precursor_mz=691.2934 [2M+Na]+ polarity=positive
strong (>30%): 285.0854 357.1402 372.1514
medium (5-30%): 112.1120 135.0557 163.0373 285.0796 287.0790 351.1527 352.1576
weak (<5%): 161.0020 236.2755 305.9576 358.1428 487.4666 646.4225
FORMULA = C15H21F3N2O3
SMILES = Cc1occ(C(F)(F)F)c1CN1CC(O)C(CC(=O)N(C)C)C1
INSTRUMENT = Bruker timsTOF Pro 2
COLLISION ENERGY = 40 eV
CCS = 248.0
